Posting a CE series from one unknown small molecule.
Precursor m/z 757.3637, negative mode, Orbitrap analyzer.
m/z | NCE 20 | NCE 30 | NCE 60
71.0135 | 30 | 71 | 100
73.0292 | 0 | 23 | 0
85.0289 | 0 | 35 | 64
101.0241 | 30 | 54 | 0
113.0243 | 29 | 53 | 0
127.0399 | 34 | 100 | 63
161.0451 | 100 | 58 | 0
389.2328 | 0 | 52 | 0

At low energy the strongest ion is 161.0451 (C6H9O5-), but at high energy 71.0135 (C3H3O2-) outgrows it.
- Fragmented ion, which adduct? [M+HCOO]-
- Formula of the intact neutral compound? C36H56O14
- Name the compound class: Lipids and lipid-like molecules > Steroids and steroid derivatives > Steroid lactones
- Resolved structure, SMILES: COC1C(O)C(OC2CC(O)C3(C)C(CCC4C3CCC3(C)C(C5=CC(=O)OC5)CCC43O)C2)OC(C)C1OC1OC(CO)C(O)C(O)C1O
- Assigned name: Acobioside a
